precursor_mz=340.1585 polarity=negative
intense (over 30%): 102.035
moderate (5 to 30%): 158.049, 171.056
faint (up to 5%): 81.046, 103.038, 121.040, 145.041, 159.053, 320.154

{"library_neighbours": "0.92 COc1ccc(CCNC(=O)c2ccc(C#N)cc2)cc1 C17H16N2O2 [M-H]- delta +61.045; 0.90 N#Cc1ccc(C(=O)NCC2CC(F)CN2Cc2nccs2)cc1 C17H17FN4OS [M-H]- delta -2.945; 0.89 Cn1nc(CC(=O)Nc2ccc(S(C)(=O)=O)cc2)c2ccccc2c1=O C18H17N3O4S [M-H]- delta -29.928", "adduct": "[M-H]-", "neutral_mass": "341.1652", "candidate_formulas": "C18H20FN5O (+1.7 ppm), C19H29Cl2N (-5.7 ppm), C13H23N7O2S (+7.0 ppm), C16H30Cl2FNO (-9.0 ppm); 37 CHNOPSFCl formulas within 10 ppm", "formula": "C18H20FN5O", "fragments": "320.154 C18H18N5O-; 171.056 C10H7N2O-; 102.035 C7H4N-", "neutral_losses": "FH (hydrogen fluoride) to 320.154", "smiles": "Cn1nccc1CN1CC(F)CC1CNC(=O)c1ccc(C#N)cc1", "instrument": "Bruker timsTOF Pro 2", "collision_energy": "40 eV", "ccs": "183.3"}
